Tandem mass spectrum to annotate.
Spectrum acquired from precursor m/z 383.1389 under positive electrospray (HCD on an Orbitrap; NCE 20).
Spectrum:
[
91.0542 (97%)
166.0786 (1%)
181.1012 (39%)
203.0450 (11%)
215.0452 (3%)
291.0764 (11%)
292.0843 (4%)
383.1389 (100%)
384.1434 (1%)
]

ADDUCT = [M+H]+
NEUTRAL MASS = 382.1317
FORMULA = C24H18N2O3
SMILES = C(Oc1cc2[nH]cc(C#N)c(=O)c2cc1OCc1ccccc1)c1ccccc1
